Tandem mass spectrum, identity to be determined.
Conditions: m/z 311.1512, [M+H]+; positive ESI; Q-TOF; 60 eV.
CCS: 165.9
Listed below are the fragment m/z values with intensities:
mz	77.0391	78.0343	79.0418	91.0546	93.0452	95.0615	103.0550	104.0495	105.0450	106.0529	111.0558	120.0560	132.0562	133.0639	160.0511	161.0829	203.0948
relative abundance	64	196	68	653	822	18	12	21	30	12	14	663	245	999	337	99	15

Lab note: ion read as [M+H]+, so M = 311.1512 - 1.0073 = 310.1439 Da.
Even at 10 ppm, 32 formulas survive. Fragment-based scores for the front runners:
C10H18N10S +0.8 ppm, 100%
C17H18N4O2 +3.1 ppm, 100%
C12H19ClN8 +5.8 ppm, 100%
C12H16F2N8 -8.6 ppm, 100%
The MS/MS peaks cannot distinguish C17H18N4O2 from C10H18N10S. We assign C17H18N4O2 (+3.1 ppm error, RDBE 11).
Which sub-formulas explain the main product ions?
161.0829 C8H9N4+, loss of C9H10O2
160.0511 C8H6N3O+, loss of C9H13NO
133.0639 C9H9O+, loss of C8H10N4O
132.0562 C7H6N3+, loss of C10H13NO2
120.0560 C6H6N3+, loss of C11H13NO2
91.0546 C7H7+, loss of C10H12N4O2
77.0391 C6H5+, loss of C11H14N4O2; phenyl
Structural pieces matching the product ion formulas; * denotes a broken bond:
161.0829 *N(C)Cc1nnc2ccccn12
132.0562 *Cc1nnc2ccccn12
120.0560 *c1nnc2ccccn12
91.0546 *c1ccc(C)cc1
These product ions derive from Cc1ccc(OCC(=O)N(C)Cc2nnc3ccccn23)cc1, molecular formula C17H18N4O2.
